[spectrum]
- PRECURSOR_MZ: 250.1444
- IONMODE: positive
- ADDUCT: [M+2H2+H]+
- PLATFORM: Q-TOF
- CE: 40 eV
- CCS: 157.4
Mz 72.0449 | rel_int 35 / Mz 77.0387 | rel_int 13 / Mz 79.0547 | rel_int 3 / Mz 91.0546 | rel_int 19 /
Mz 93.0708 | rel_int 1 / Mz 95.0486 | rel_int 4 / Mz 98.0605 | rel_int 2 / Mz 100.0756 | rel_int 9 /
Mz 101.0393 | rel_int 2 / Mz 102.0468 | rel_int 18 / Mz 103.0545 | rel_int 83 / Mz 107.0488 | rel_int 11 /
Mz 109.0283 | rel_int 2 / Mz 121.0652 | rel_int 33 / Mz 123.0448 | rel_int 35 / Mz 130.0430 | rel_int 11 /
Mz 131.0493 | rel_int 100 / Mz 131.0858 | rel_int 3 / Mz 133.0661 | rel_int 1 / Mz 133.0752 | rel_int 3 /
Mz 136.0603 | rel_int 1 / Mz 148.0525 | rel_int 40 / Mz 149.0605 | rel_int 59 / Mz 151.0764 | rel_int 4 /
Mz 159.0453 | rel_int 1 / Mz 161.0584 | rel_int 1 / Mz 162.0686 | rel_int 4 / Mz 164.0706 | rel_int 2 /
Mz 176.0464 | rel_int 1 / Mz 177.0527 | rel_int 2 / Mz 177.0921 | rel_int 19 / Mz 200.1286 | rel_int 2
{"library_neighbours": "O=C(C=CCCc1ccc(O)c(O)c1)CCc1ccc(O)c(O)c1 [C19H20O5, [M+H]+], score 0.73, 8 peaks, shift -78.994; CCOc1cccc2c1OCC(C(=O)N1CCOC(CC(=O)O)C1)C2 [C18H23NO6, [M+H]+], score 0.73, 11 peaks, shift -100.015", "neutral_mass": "245.1052", "candidate_formulas": "C7H15N7OS (-0.2 ppm), C6H17ClFN5O2 (+1.4 ppm), C14H15NO3 (+2.6 ppm), C7H12FN7O2 (+8.9 ppm); 12 CHNOPSFCl formulas within 10 ppm", "formula": "C14H15NO3", "smiles": "CC1CN(C(=O)C2(C(=O)O)CC2)c2ccccc21"}
